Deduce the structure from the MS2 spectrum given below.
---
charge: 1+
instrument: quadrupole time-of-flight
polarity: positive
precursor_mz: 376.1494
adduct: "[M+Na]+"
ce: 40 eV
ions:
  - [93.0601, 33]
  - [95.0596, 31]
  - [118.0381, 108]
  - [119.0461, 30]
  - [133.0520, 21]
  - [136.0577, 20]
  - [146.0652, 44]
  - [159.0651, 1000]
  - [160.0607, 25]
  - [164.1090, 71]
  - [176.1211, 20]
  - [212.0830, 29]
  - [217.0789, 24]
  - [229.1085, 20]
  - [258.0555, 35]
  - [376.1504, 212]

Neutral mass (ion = [M+Na]+): 376.1494 - 22.9892 = 353.1602 Da.
Entry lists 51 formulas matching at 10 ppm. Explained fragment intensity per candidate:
C17H19N7O2 +0.4 ppm, 95%
C14H20FN7O3 -2.8 ppm, 98%
C18H28NO2PS +6.6 ppm, 97%
C10H24N7O5P +7.2 ppm, 98%
Fragment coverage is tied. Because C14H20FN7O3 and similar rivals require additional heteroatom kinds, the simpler C17H19N7O2 is chosen (+0.4 ppm; RDBE 12).
Sub-formulas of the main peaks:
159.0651 C6H8N4Na+, loss of C11H11N3O2
118.0381 C4H5N3Na+, loss of C13H14N4O2
Here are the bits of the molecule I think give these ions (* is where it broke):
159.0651 *C1Cn2cnnc2CN1C
118.0381 *Cc1nncn1C*
Structure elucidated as CCC(=O)Nc1cccc(-c2noc(C3Cn4cnnc4CN3C)n2)c1; its formula is C17H19N7O2.
